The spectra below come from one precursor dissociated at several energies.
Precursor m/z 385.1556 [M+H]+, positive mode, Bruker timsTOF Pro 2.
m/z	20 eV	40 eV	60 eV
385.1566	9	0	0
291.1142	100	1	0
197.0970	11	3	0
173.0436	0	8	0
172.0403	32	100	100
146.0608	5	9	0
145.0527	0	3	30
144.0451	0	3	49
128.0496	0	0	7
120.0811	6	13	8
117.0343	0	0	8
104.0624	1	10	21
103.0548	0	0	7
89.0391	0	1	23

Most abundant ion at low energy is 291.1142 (C18H15N2O2+); at high energy it is 172.0403 (C10H6NO2+).
Formula: C24H20N2O3
Smiles: O=C(NCc1ccc(COc2ccccc2)cc1)c1c[nH]c(=O)c2ccccc12
